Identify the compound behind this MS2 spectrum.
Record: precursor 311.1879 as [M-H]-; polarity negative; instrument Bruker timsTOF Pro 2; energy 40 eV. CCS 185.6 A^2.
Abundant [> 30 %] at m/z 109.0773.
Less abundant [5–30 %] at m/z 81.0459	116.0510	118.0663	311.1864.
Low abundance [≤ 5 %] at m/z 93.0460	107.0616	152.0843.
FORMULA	C18H24N4O
SMILES	CC(C)c1cc(C(=O)NCCCN2CCc3ccccc32)n[nH]1
